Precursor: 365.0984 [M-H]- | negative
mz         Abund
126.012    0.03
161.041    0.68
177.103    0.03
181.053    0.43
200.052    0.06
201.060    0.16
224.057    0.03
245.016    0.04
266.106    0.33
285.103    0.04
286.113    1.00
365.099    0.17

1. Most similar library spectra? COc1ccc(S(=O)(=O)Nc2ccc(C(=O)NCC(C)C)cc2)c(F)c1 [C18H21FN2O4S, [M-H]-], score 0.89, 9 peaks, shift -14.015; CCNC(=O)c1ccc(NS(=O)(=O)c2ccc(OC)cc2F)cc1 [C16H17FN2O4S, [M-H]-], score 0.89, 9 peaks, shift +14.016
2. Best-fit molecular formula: C17H19FN2O4S
3. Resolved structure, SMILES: COc1ccc(S(=O)(=O)Nc2ccc(C(=O)NC(C)C)cc2)c(F)c1
4. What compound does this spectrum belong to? 4-(2-fluoro-4-methoxybenzenesulfonamido)-N-(propan-2-yl)benzamide
5. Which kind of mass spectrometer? Bruker timsTOF Pro 2
6. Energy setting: 40 eV
7. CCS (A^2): 192.6
